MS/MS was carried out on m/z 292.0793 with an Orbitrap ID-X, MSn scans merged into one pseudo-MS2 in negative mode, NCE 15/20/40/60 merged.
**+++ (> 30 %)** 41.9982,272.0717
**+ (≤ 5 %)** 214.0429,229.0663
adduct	[M-H]-
neutral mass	293.0863
formula	C15H13F2NO3
fragments	272.0717 C15H11FNO3-; 41.9982 CNO-
class	Benzenoids > Benzene and substituted derivatives > Diphenylethers
smiles	CCc1cc(O)c(Oc2ccc(C(N)=O)cc2F)cc1F
